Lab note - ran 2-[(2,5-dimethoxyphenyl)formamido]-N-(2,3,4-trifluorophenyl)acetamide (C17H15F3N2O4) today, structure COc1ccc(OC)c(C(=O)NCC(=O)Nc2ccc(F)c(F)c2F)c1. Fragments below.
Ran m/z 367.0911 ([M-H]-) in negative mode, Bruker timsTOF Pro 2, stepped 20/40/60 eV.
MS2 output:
mz|Int.|annotation
86.004|7|
106.010|11|C6HFN-
134.005|4|C7HFNO-
134.037|5|C8H6O2-
146.023|54|C6H3F3N-
154.011|100|C7H2F2NO-
205.038|5|C10H7NO4-
220.062|15|C11H10NO4-
300.036|11|
315.059|15|
347.085|27|C17H13F2N2O4-
367.092|42|C17H14F3N2O4-
Collision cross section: 183.5
